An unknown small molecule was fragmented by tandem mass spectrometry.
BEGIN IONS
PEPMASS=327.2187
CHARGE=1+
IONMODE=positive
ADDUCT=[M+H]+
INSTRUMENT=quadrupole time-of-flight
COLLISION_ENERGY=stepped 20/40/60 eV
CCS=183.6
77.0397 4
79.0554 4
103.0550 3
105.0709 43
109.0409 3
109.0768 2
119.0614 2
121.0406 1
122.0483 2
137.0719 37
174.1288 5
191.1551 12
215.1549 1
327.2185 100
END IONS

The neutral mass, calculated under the [M+H]+ assumption, is 327.2187 - 1.0073 = 326.2114 Da.
Formula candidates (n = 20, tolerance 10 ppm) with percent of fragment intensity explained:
C16H27FN4O2 -1.2 ppm, 99%
C19H26N4O +2.3 ppm, 100%
C17H31N2O2P -2.7 ppm, 99%
Parsimony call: C19H26N4O (+2.3 ppm, RDBE 9) beats C16H27FN4O2, which covers the fragments equally but needs more heteroatom kinds.
So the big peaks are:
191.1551 C12H19N2+, loss of C7H8N2O
174.1288 C12H16N+, loss of C7H11N3O
137.0719 C7H9N2O+, loss of C12H18N2
105.0709 C8H9+, loss of C11H18N4O
103.0550 C8H7+, loss of C11H20N4O
79.0554 C6H7+, loss of C13H20N4O
77.0397 C6H5+, loss of C13H22N4O; phenyl
Fragments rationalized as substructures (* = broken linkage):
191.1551 *NC1CCN(Cc2cccc(C)c2)C1
174.1288 *C1CCN(Cc2cccc(C)c2)C1
137.0719 *C(=O)c1cn[nH]c1C(C)C
105.0709 *Cc1cccc(C)c1
Hit: N-{1-[(3-methylphenyl)methyl]pyrrolidin-3-yl}-5-(propan-2-yl)-1H-pyrazole-4-carboxamide, C19H26N4O, N1(Cc2cccc(C)c2)CCC(NC(=O)c2cn[nH]c2C(C)C)C1
